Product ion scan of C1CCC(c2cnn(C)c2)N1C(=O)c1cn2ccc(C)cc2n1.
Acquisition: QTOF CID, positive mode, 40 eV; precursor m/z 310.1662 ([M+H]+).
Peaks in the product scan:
ProductMz,norm. int.
77.039,0.03
94.065,0.04
95.061,0.06
104.050,0.04
108.081,0.02
120.069,0.02
131.061,0.20
133.076,0.04
135.092,0.16
159.056,1.00
